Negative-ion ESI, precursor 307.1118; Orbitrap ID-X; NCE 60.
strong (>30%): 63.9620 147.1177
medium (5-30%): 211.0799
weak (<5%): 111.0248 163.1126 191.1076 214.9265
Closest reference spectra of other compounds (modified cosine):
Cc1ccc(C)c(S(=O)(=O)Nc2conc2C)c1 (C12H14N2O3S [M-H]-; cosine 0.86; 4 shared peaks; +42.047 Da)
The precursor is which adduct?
[M-H]-
Candidate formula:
C15H20N2O3S
Write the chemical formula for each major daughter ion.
211.0799 C11H15O2S-, 147.1177 C11H15-, 63.9620 O2S-
Which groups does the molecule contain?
sulfonamide; benzene ring
SMILES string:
Cc1ccc(C(C)(C)C)cc1S(=O)(=O)Nc1cnoc1C
